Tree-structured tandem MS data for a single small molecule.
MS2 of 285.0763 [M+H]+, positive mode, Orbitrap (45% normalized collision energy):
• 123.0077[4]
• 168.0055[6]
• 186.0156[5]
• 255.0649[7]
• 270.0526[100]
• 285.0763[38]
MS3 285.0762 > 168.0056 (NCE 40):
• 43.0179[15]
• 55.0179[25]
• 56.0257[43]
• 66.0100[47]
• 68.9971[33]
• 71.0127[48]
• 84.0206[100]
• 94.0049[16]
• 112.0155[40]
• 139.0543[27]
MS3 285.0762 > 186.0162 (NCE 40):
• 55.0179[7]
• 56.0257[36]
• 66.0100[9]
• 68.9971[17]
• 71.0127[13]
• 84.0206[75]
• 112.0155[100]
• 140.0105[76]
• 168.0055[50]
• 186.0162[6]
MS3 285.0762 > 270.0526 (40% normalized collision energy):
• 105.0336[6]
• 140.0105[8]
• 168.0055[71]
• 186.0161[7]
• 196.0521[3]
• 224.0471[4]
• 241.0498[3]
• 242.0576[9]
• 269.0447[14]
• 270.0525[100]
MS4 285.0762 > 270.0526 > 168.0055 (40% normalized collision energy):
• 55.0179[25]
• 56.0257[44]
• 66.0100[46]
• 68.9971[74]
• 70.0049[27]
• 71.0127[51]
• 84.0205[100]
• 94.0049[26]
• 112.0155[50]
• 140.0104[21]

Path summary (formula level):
C16H13O5+ -(CH3)-> C15H10O5+
- Which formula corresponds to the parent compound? C16H12O5
- NP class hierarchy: Shikimates and Phenylpropanoids / Flavonoids
- Structure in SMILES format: COc1cc2oc(-c3ccccc3)cc(=O)c2c(O)c1O
- What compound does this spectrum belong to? Negletein
- Has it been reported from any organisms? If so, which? Desmos cochinchinensis, Desmos dumosus and others
